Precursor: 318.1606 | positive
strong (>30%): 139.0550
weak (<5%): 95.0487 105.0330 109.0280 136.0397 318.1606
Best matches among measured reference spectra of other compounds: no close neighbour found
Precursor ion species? [M+H]+
Formula: C17H20FN3O2
What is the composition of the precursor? C17H21FN3O2+
Please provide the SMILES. COc1ccc(Cn2cc3c(n2)CC(C)(C)CNC3=O)cc1F
MS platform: Orbitrap ID-X
Which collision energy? NCE 45%
